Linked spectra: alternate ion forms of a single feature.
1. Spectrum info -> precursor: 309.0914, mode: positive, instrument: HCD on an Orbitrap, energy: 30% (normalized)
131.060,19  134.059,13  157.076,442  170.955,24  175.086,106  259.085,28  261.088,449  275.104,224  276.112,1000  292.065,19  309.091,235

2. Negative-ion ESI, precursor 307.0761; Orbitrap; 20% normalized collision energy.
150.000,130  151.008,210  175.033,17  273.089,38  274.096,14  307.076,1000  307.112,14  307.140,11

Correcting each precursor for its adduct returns 308.0841 from 309.0914 as [M+H]+; 308.0834 from 307.0761 as [M-H]-.
What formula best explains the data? C15H12N6S
Which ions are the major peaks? from the [M+H]+ precursor, 157.076 C10H9N2+
2D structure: Cc1nc2ccccc2nc1CSc1ncnc2nc[nH]c12
